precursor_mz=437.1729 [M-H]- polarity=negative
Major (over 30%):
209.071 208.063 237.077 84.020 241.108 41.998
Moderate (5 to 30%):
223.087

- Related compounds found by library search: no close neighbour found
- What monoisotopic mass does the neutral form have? 438.1804
- Provide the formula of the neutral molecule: C25H22N6O2
- Canonical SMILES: COc1ccccc1-n1nnc(C(=O)NCCc2c[nH]c3ccccc23)c1-c1ccccn1
- Which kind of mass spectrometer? Orbitrap ID-X
- Collision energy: NCE 30%
